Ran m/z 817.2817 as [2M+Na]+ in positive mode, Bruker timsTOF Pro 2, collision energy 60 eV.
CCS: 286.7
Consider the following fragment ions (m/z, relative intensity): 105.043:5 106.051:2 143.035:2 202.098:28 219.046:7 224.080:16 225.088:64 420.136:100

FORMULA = C21H23N3O3S
SMILES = c1cccc(-n2c(=O)c(NS(=O)(=O)c3ccc4c(c3)CCCC4)c(C)n2C)c1
